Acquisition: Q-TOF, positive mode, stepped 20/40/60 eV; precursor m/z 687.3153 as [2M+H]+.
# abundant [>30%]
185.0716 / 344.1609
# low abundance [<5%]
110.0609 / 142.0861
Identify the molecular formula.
C18H21N3O4
Peak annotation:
344.1609 C18H22N3O4+, 185.0716 C11H9N2O+, 110.0609 C6H8NO+
What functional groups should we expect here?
carboxylic acid, amide, methoxy, benzene ring, pyrrolidine
Translate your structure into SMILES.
COCC1(C(=O)O)CCN(C(=O)c2ccc3nc(C)c(C)nc3c2)C1
